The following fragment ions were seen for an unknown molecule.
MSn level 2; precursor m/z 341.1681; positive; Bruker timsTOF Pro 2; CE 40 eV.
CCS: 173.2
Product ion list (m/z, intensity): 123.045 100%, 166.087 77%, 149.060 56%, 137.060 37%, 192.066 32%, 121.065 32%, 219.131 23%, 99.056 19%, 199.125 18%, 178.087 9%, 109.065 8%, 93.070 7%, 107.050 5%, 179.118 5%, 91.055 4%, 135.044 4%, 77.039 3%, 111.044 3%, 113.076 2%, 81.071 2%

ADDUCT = [M+H]+
NEUTRAL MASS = 340.1598
FORMULA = C17H22F2N2O3
GROUPS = phenol; urea; benzene ring
SMILES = O=C(NCC1CCCCC1(F)F)N1CCOc2cc(O)ccc2C1
